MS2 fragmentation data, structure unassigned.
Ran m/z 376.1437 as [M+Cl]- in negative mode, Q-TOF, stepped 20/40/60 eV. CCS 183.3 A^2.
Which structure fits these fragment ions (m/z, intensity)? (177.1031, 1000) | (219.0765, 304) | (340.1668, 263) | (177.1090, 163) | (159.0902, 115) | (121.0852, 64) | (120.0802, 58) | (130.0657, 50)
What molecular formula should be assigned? C19H23N3O3. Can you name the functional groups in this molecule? amide; methoxy; urea; benzene ring. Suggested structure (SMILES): COc1cccc(CNC(=O)NCC(=O)Nc2c(C)cccc2C)c1. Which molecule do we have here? N-(2,6-dimethylphenyl)-2-({[(3-methoxyphenyl)methyl]carbamoyl}amino)acetamide.
